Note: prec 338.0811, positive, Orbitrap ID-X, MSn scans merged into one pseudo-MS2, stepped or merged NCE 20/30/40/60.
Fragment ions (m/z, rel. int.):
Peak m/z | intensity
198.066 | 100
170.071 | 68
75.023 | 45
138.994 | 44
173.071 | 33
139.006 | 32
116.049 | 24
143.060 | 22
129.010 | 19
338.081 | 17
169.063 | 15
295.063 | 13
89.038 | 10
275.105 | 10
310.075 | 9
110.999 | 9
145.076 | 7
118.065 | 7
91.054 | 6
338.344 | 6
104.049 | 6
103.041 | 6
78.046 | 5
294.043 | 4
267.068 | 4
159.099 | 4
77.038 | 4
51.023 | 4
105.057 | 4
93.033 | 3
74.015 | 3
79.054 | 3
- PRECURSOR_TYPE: [M+H]+
- Composition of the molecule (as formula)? C17H12ClN5O
- List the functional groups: ketone; nitrile; benzene ring; aryl chloride
- Suggested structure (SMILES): Cc1ccc(-n2nnnc2C(C#N)C(=O)c2cccc(Cl)c2)cc1
